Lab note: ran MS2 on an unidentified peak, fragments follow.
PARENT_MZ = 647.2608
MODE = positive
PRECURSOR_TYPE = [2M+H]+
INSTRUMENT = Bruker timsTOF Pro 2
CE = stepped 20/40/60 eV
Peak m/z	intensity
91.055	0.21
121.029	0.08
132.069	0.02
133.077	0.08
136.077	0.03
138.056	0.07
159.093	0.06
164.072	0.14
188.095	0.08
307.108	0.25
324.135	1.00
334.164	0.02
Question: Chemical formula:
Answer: C18H17N3O3
Question: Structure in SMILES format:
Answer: CC(Oc1ccc(C(N)=O)cc1)c1nc(Cc2ccccc2)no1
